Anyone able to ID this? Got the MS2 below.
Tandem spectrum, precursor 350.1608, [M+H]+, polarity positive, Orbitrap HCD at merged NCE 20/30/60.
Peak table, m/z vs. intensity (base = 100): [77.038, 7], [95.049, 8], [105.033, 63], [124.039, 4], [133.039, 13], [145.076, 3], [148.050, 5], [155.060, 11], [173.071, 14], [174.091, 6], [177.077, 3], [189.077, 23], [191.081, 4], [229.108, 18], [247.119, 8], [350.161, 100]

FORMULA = C19H19N5O2
RDBE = 13
GROUPS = amide, aniline nitrogen, benzene ring, pyridine, pyrrolidine
SMILES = Cc1noc(-c2cccnc2N2CCC(NC(=O)c3ccccc3)C2)n1
